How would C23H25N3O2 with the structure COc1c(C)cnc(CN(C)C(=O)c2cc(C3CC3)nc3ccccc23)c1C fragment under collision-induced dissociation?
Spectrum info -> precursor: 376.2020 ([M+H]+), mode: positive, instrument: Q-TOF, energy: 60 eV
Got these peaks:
#m/e	rel. int.	assignment
77.0389	12	C6H5+
91.0544	6	C7H7+
93.0699	12
101.0389	5	C8H5+
115.0544	4
120.0810	18	C8H10N+
128.0498	12	C9H6N+
141.0701	4
142.0661	5	C10H8N+
148.0758	7	C9H10NO+
150.0915	7	C9H12NO+
154.0654	4	C11H8N+
163.0870	3	C9H11N2O+
166.0653	4	C12H8N+
167.0734	100	C12H9N+
168.0804	67	C12H10N+
170.0961	17	C12H12N+
179.1182	5	C10H15N2O+
197.1072	8	C13H13N2+
198.1141	4	C13H14N2+
